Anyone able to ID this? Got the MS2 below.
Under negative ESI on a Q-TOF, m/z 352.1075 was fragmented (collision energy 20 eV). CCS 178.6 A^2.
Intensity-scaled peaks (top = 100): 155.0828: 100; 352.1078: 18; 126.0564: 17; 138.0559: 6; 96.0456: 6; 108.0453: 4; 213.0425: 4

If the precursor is [M-H]-, then M = 352.1075 + 1.0073 = 353.1148 Da.
Elemental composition C16H20ClN3O4 (+1.5 ppm, RDBE 8), picked from 82 formulas within 10 ppm.
Breaking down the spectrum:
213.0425 C9H10ClN2O2-, loss of C7H9NO2
155.0828 C7H11N2O2-, loss of C9H8ClNO2
138.0559 C7H8NO2-, loss of C9H11ClN2O2
126.0564 C6H8NO2-, loss of C10H11ClN2O2
108.0453 C6H6NO-, loss of C10H13ClN2O3
96.0456 C5H6NO-, loss of C11H13ClN2O3
Observed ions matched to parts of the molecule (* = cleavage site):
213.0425 *N(*)C(=O)NCc1cc(Cl)ccc1OC
155.0828 *N1CCC2(CC1)NC(=O)CO2
138.0559 *CCC1(CC*)NC(=O)CO1
Matched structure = N-[(5-chloro-2-methoxyphenyl)methyl]-3-oxo-1-oxa-4,8-diazaspiro[4.5]decane-8-carboxamide, C16H20ClN3O4, COc1ccc(Cl)cc1CNC(=O)N1CCC2(CC1)NC(=O)CO2
